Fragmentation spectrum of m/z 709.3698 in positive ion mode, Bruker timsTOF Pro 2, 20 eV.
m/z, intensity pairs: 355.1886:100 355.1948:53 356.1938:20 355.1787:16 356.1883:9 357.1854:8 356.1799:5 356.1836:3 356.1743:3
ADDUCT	[2M+H]+
FORMULA	C18H22N6O2
PRECURSOR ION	C36H45N12O4+
FRAGMENTS	355.1886 C18H23N6O2+
